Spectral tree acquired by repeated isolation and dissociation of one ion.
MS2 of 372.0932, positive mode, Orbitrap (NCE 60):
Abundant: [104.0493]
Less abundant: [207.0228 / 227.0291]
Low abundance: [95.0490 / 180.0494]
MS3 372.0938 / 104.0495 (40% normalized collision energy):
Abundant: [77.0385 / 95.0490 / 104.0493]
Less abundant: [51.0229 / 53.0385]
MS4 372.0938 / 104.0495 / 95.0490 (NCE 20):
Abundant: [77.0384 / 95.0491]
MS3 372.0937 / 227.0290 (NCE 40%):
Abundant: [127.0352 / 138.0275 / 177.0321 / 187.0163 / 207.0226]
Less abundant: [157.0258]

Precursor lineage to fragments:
C17H12F6N3+, minus C10H6F6N2 gives C7H6N+
{"adduct": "[M+H]+", "formula": "C17H11F6N3", "class": "1,3,5-triazines", "smiles": "C1(c2ccccc2)=NC(C(F)(F)F)(C(F)(F)F)N=C(c2ccccc2)N1"}
